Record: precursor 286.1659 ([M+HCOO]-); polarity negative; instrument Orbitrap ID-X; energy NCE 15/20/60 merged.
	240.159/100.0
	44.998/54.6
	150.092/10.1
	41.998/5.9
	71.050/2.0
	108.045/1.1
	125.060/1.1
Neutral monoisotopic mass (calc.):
241.1678
Q: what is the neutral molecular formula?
C13H23NO3
Identify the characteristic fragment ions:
41.998 = cyanate
Structural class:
Fatty Acyls / Fatty amides
Compound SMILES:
CC=CC=C(C)C(=O)NC(CO)C(C)(O)CC
